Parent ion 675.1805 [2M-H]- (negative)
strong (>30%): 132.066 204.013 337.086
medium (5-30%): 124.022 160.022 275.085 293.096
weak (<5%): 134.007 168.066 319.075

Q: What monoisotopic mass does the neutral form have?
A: 338.0936
Q: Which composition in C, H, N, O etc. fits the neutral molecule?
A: C15H18N2O5S
Q: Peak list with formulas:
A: 337.086 C15H17N2O5S-, 204.013 C10H6NO2S-, 132.066 C5H10NO3-
Q: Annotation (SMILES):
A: O(C)CCN(CC(=O)O)C(=O)CC1Sc2ccccc2NC1=O
Q: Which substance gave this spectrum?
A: 2-[N-(2-methoxyethyl)-2-(3-oxo-3,4-dihydro-2H-1,4-benzothiazin-2-yl)acetamido]acetic acid
Q: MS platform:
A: Bruker timsTOF Pro 2
Q: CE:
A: 40 eV
Q: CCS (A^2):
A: 233.9
